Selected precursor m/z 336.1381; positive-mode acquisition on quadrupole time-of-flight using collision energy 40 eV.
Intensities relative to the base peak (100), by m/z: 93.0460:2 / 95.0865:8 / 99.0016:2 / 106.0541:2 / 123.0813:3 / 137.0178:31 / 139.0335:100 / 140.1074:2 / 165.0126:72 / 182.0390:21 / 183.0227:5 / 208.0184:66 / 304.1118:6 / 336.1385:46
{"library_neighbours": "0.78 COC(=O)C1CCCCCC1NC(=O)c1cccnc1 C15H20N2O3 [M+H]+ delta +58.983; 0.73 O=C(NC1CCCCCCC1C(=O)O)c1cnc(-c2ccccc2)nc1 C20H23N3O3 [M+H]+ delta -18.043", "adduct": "[M+H]+", "candidate_formulas": "C8H23ClFN7O2S (+0.5 ppm), C10H20F3N3O6 (+1.2 ppm), C16H21N3O3S (+1.4 ppm), C10H22N7O2PS (+4.5 ppm), C17H22NO4P (+6.5 ppm); 57 CHNOPSFCl formulas within 10 ppm", "formula": "C16H21N3O3S", "fragments": "165.0126 C7H5N2OS+, 139.0335 C6H7N2S+, 137.0178 C6H5N2S+", "smiles": "C1CCCC(NC(=O)c2sc3nccn3c2C)C(C(=O)OC)C1"}
